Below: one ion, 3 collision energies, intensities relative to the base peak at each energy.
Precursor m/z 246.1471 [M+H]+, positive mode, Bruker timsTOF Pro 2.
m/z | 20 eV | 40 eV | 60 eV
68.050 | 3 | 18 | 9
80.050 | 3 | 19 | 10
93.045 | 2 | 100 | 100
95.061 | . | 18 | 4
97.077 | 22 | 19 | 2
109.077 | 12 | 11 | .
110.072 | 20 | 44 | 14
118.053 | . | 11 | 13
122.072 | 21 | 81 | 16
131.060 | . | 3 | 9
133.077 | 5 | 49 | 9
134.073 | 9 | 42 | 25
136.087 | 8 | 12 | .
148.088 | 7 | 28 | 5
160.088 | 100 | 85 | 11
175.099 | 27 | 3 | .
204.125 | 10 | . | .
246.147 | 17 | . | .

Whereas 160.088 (C9H10N3+) is the most intense fragment under gentle conditions, 93.045 (C5H5N2+) prevails under harsh ones.
Fragments: 175.099 C9H11N4+, 160.088 C9H10N3+, 148.088 C8H10N3+, 136.087 C7H10N3+, 134.073 C7H8N3+, 133.077 C8H9N2+, 122.072 C6H8N3+, 118.053 C7H6N2+
Formula: C11H15N7
Smiles: C1C(n2ccnn2)C(N)CN1c1ncc(C)cn1
Name: (3R,4S)-1-(5-methylpyrimidin-2-yl)-4-(1H-1,2,3-triazol-1-yl)pyrrolidin-3-amine
